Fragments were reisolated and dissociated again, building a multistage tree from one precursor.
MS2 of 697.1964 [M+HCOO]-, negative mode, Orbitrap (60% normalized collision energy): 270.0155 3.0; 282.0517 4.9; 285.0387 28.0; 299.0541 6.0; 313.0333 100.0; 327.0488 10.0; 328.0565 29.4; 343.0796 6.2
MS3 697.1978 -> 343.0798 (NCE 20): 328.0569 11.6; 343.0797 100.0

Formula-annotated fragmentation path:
C31H37O18- -(C13H22O11)-> C18H15O7-
- Molecular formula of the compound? C30H36O16
- Annotation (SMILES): C1(O)C(O)C(C)OC(OCC2OC(Oc3cc(O)c4c(=O)cc(-c5cc(OC)c(OC)c(OC)c5)oc4c3)C(O)C(O)C2O)C1O
